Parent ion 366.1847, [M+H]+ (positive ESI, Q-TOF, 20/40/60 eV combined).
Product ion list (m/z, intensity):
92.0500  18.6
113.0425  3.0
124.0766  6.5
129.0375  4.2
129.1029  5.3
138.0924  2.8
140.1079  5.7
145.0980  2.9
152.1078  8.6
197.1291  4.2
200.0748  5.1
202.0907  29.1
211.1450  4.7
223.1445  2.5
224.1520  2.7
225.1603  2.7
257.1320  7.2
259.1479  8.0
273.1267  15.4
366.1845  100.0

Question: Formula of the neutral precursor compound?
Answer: C18H27N3O3S
Question: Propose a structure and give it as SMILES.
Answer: CCNC(=O)CN1CCOC2(CCS(=O)(=Nc3ccccc3)CC2)C1
Question: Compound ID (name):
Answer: N-ethyl-2-[9-oxo-9-(phenylimino)-1-oxa-9lambda6-thia-4-azaspiro[5.5]undecan-4-yl]acetamide
